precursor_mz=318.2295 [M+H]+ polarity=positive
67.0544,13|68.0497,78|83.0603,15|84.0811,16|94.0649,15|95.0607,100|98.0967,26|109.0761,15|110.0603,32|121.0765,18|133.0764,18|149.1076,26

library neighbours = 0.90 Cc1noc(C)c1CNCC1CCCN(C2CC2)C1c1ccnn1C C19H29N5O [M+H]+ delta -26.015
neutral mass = 317.2216
candidate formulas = C14H28FN5O2 (-1.5 ppm), C17H27N5O (+2.1 ppm), C16H31NO5 (+6.3 ppm); 8 CHNOPSFCl formulas within 10 ppm
formula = C17H27N5O
precursor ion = C17H28N5O+
fragments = 149.1076 C9H13N2+, 110.0603 C6H8NO+, 98.0967 C6H12N+, 95.0607 C5H7N2+, 68.0497 C4H6N+
groups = secondary amine; tertiary amine; piperidine; pyrazole
smiles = Cc1noc(C)c1CNCC1CCCN(C)C1c1ccnn1C
instrument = Bruker timsTOF Pro 2
collision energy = 60 eV
ccs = 175.7
